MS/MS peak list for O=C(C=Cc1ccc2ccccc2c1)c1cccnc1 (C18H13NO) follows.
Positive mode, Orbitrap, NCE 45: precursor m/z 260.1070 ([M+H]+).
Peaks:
(78.0339, 9), (80.0495, 100), (104.0496, 13), (106.0289, 22), (108.0445, 7), (132.0446, 50), (153.0701, 23), (181.0653, 31), (215.0863, 7), (241.0892, 11), (242.0970, 26), (260.1075, 34)
